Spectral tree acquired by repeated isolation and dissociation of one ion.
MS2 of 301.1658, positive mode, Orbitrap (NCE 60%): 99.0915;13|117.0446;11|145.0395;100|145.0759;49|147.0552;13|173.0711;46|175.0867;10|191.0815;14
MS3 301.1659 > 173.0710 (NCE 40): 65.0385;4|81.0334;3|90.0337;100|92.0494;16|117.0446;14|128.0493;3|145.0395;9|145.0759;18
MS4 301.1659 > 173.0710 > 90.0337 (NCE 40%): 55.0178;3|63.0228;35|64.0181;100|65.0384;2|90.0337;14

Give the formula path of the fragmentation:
C16H21N4O2+ -(C6H12N2O)-> C10H9N2O+
- Give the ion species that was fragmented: [M+H]+
- What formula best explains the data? C16H20N4O2
- Structure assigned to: 1-ETHYL-3-(4-METHYLPIPERAZINE-1-CARBONYL)-1,2-DIHYDROQUINOXALIN-2-ONE
- Tentative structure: C(C)n1c(=O)c(C(=O)N2CCN(C)CC2)nc2ccccc21
